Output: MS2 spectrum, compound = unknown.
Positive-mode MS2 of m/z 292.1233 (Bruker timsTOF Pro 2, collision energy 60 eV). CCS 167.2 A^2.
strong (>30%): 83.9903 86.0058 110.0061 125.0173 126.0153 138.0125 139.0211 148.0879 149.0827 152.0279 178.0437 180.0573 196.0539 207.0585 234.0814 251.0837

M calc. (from [M+H]+): 292.1233 - 1.0073 = 291.1160 Da
Within 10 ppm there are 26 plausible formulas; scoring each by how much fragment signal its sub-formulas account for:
C8H20F2N3O4P +0.3 ppm, 75%
C13H17N5OS +2.2 ppm, 96%
C11H22N3O2PS -3.5 ppm, 79%
C10H15F2N5O3 +5.9 ppm, 86%
Most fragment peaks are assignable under C13H17N5OS, so it is kept (+2.2 ppm, RDBE 8).
Assign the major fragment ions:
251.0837 C10H13N5OS+, loss of C3H5
125.0173 C5H5N2S+, loss of C8H13N3O
110.0061 C5H4NS+, loss of C8H14N4O
86.0058 C3H4NS+, loss of C10H14N4O
83.9903 C3H2NS+, loss of C10H16N4O
Fragmentation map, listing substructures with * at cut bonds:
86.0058 *c1csc(*)n1
83.9903 *c1csc(*)n1
Match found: C13H17N5OS / c1sc(N2CCOCC2)nc1-c1nnc2n1CCCC2
